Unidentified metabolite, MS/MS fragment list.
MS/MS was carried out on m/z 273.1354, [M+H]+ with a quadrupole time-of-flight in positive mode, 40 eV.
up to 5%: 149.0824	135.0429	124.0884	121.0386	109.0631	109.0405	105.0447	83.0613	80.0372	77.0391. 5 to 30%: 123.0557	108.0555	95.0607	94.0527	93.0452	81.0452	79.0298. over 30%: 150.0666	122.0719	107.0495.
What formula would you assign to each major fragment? 150.0666 C7H8N3O+; 122.0719 C6H8N3+; 108.0555 C5H6N3+; 107.0495 C7H7O+; 81.0452 C4H5N2+
Fragment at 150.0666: C7H8N3O+
Characteristic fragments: 77.0391 = phenyl
Best-fit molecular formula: C14H16N4O2
Detected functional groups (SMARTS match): amide, phenol, aniline nitrogen, benzene ring
Proper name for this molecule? N-[(3-hydroxyphenyl)methyl]-2-[methyl(pyrazin-2-yl)amino]acetamide
Propose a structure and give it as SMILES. CN(CC(=O)NCc1cccc(O)c1)c1cnccn1
